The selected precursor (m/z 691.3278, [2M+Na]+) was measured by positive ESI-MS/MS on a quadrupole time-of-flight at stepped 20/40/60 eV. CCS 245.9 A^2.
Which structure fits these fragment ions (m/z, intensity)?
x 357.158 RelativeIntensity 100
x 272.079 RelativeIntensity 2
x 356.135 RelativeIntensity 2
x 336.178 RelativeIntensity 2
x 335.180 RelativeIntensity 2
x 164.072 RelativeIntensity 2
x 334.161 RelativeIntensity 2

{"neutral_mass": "334.1693", "formula": "C18H23FN2O3", "precursor_ion": "C36H46F2N4NaO6+", "smiles": "O=C(NCC1(c2ccc3c(c2)OCCO3)CCCC1)N1CC(F)C1", "name": "N-{[1-(2,3-dihydro-1,4-benzodioxin-6-yl)cyclopentyl]methyl}-3-fluoroazetidine-1-carboxamide"}
